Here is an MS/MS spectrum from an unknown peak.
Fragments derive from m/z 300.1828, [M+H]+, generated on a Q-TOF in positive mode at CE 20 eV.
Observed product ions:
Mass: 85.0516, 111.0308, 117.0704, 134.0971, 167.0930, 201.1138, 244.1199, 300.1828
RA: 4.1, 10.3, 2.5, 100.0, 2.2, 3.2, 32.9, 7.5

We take [M+H]+, so the intact neutral weighs 300.1828 - 1.0073 = 299.1755 Da.
Against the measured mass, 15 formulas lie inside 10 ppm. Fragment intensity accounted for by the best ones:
C8H23ClFN9 +2.1 ppm, 94%
C16H21N5O +3.1 ppm, 100%
C16H29NS2 +4.6 ppm, 94%
C15H25NO5 +7.5 ppm, 89%
C16H21N5O accounts for m/z 85.0516 as C2H5N4+, something the runner-up C16H29NS2 cannot do.
Fragment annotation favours C16H21N5O, with a +3.1 ppm error and RDBE of 9.
Which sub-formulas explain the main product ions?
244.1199 C12H14N5O+, loss of butene (C4H8)
134.0971 C9H12N+, loss of C7H10N4O
111.0308 C3H3N4O+, loss of C13H19N
85.0516 C2H5N4+, loss of C14H17NO
Substructures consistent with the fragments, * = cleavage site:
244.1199 *n1cnc(NC(=O)NC2(c3ccccc3)CC2)n1
134.0971 *NC1(c2ccccc2)CC1
111.0308 *C(=O)Nc1ncn(*)n1
85.0516 *Nc1ncn(*)n1
Output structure CC(C)(C)n1cnc(NC(=O)NC2(c3ccccc3)CC2)n1, formula C16H21N5O.
